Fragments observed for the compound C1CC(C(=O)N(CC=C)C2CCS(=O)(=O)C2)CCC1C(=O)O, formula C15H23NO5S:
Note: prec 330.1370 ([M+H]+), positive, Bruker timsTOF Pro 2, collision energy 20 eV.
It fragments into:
81.070 165 C6H9+
109.065 199 C7H9O+
127.076 231 C7H11O2+
155.071 125 C8H11O3+
176.074 999 C7H14NO2S+
284.132 87 C14H22NO3S+
312.127 930 C15H22NO4S+
330.138 57 C15H24NO5S+
Ion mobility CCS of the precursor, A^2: 176.4
